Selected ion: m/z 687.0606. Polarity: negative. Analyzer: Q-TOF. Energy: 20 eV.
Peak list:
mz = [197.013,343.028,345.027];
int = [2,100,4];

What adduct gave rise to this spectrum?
[2M-H]-
Which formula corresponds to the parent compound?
C12H13ClN4O4S
